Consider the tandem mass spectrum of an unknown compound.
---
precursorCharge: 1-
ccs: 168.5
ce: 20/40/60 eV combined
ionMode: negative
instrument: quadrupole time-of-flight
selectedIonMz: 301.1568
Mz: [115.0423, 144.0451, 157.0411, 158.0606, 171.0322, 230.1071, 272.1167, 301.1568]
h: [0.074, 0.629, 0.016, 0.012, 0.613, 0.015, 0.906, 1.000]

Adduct [M-H]- -> M = 301.1568 + 1.0073 = 302.1641 Da
For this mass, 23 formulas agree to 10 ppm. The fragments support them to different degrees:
C8H24FN6O3P +3.1 ppm, 69%
C17H22N2O3 +3.4 ppm, 100%
C15H19FN6 -4.8 ppm, 72%
C11H23N6O2P +6.8 ppm, 72%
C10H19FN8O2 +8.5 ppm, 71%
The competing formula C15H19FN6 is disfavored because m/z 171.0322, explained by C17H22N2O3 as C10H5NO2-, is not a subformula ion of it.
Fragment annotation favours C17H22N2O3, with a +3.4 ppm error and RDBE of 8.
Candidate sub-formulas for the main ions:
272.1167 C15H16N2O3-, loss of C2H5
171.0322 C10H5NO2-, loss of C7H16NO
144.0451 C9H6NO-, loss of C8H15NO2
Each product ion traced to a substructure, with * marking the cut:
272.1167 *Oc1cccc2[nH]cc(CC(=O)N3CCOC(C)C3)c12
171.0322 *Oc1cccc2[nH]cc(CC(*)=O)c12
Match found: C17H22N2O3 / CCOc1cccc2[nH]cc(CC(=O)N3CCOC(C)C3)c12
